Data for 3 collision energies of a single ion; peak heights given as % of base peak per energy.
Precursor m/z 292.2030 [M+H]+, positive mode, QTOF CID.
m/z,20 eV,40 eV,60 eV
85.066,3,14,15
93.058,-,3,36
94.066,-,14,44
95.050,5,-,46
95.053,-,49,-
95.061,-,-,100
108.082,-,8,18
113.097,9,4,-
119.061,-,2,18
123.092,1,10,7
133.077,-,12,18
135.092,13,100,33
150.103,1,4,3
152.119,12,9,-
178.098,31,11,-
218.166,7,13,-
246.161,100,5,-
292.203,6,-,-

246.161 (C14H20N3O+) rules the low-energy spectrum, and 95.061 (C5H7N2+) rules the high-energy one.
Q: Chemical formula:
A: C16H25N3O2
Q: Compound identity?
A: 4-[1-(1-ethoxycyclopentanecarbonyl)pyrrolidin-3-yl]-1-methyl-1H-pyrazole
Q: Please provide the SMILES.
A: CCOC1(C(=O)N2CCC(c3cnn(C)c3)C2)CCCC1
